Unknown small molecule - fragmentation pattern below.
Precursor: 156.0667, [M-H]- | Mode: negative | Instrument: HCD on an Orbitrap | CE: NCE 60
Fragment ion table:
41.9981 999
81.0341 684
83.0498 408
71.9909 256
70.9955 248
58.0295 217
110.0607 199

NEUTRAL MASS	157.0739
PRECURSOR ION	C7H10NO3-
FRAGMENTS	110.0607 C6H8NO-; 83.0498 C5H7O-; 81.0341 C5H5O-; 58.0295 C2H4NO-; 41.9981 CNO-
NEUTRAL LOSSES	CH2O2 (formic acid (or H2O + CO)) to 110.0607, C2H5NO2 (glycine) to 81.0341
DIAGNOSTIC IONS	41.9981 = cyanate
FORMULA	C7H11NO3
RDBE	3
GROUPS	carboxylic acid; lactam
SMILES	O=C1CCCCC(C(=O)O)N1
NAME	7-oxoazepane-2-carboxylic acid
